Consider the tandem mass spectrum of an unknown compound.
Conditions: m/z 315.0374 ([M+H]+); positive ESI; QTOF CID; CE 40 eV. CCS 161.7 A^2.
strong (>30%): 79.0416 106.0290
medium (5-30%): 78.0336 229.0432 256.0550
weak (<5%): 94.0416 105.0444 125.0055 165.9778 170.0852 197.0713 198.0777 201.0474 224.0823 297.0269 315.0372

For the [M+H]+ case the neutral comes to 315.0374 - 1.0073 = 314.0301 Da.
There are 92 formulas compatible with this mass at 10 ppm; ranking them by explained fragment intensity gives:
C14H10N4OS2 +1.7 ppm, 100%
C12H15N2O2PS2 -3.6 ppm, 100%
C9H13F2N2O4PS -0.2 ppm, 99%
C13H12ClFN2O2S +2.9 ppm, 99%
C12H12FN2O3PS +3.5 ppm, 99%
Equal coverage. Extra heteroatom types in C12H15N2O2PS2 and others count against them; C14H10N4OS2 stands (+1.7 ppm, RDBE 12).
With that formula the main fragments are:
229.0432 C12H9N2OS+, loss of C2H2N2S
197.0713 C12H9N2O+, loss of C2H2N2S2
106.0290 C6H4NO+, loss of C8H7N3S2
79.0416 C5H5N+, loss of C9H6N3OS2
78.0336 C5H4N+, loss of C9H7N3OS2
We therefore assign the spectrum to O=C(Nc1ccc(Sc2nncs2)cc1)c1ccncc1, a compound of formula C14H10N4OS2.
